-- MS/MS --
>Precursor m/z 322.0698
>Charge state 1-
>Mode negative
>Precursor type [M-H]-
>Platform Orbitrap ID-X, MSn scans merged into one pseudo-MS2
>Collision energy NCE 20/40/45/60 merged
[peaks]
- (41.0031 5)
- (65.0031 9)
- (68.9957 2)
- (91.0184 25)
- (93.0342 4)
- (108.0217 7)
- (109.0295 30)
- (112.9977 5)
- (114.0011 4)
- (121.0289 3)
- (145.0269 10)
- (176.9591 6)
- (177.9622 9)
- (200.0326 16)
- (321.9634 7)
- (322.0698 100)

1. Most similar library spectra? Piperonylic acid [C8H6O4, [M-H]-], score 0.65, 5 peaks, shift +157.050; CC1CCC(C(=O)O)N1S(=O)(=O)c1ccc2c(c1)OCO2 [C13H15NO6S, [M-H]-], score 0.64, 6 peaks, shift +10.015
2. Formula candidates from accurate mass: C16H12F3NO3 (+0.5 ppm), C9H19ClFNO8 (-3.9 ppm), C19H11F2NO2 (+4.0 ppm); 39 CHNOPSFCl formulas within 5 ppm
3. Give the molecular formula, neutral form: C16H12F3NO3
4. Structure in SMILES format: O=C(NCc1cccc(C(F)(F)F)c1)c1ccc2c(c1)OCO2
